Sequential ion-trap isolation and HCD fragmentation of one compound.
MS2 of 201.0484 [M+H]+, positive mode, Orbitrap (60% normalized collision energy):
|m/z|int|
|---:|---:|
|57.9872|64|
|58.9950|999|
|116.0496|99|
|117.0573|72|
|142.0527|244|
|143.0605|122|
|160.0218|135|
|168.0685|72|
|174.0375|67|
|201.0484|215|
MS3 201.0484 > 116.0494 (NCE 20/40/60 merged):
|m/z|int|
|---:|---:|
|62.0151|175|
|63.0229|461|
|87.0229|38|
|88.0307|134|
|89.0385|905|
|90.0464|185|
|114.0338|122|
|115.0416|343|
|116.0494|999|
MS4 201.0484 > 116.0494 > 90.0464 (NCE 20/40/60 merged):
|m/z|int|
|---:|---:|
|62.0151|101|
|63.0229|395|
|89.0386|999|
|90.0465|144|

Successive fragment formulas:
C11H9N2S+ -(C3H3NS)-> C8H6N+ -(CN)-> C7H6+
Suggest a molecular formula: C11H8N2S
Which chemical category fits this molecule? Indoles
Biosynthesis-based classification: Alkaloids; Tryptophan alkaloids; Simple indole alkaloids
SMILES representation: c1ccc2c(-c3nccs3)c[nH]c2c1
Assigned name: Camalexin
